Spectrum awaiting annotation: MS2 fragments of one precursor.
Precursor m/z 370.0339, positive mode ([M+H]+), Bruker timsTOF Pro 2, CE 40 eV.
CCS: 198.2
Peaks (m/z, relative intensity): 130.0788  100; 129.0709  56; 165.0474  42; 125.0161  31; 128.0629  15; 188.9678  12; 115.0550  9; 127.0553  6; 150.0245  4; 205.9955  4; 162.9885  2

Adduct [M+H]+ -> M = 370.0339 - 1.0073 = 369.0266 Da
Formula: C16H16ClNO3S2, +1.7 ppm, RDBE 9 (one of 149 candidates at 10 ppm).
What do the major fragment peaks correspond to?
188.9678 C6H5O3S2+, loss of C10H12ClN
165.0474 C10H10Cl+, loss of C6H7NO3S2
130.0788 C10H10+, loss of C6H7ClNO3S2
129.0709 C10H9+, loss of C6H8ClNO3S2
128.0629 C10H8+, loss of C6H9ClNO3S2
125.0161 C7H6Cl+, loss of C9H11NO3S2; chlorobenzyl
115.0550 C9H7+, loss of C7H10ClNO3S2
Here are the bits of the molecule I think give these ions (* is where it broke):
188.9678 *C(=O)c1ccc(S(C)(=O)=O)s1
165.0474 *C1CC(c2cccc(Cl)c2)C1
130.0788 *c1cccc(C2CC(*)C2)c1
129.0709 *c1cccc(C2CC(*)C2)c1
Taken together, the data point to CS(=O)(=O)c1ccc(C(=O)NC2CC(c3cccc(Cl)c3)C2)s1 (C16H16ClNO3S2).
Can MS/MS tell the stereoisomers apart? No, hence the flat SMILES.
